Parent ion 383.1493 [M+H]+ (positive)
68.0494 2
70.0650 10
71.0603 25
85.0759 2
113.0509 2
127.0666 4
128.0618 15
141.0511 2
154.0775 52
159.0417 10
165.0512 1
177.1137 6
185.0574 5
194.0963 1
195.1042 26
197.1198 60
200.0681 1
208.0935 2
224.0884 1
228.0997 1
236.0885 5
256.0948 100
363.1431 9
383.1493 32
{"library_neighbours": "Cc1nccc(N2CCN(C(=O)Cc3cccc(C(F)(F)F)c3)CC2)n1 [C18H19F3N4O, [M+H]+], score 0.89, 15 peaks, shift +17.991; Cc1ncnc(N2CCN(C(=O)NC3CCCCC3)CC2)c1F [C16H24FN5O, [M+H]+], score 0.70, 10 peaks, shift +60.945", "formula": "C18H18F4N4O", "rdbe": "10", "smiles": "FC(F)(F)c1cccc(CC(=O)N2CCN(c3ncnc(C)c3F)CC2)c1", "instrument": "Orbitrap ID-X", "collision_energy": "NCE 45"}
